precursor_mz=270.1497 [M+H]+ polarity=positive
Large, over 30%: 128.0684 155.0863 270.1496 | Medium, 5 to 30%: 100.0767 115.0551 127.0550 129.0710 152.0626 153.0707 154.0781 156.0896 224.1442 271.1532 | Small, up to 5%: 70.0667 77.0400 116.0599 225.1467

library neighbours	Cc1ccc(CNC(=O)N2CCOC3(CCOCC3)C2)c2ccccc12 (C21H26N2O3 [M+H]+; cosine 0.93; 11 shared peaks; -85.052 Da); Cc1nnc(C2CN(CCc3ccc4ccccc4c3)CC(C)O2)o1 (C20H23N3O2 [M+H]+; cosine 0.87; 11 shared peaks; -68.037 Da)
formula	C17H19NO2
diagnostic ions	77.0400 = phenyl
name	(2S)-1-[2-(naphthalen-2-yl)ethyl]pyrrolidine-2-carboxylic acid
smiles	c1cccc2ccc(CCN3CCCC3C(=O)O)cc12
instrument	Bruker timsTOF Pro 2
collision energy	stepped 20/40/60 eV
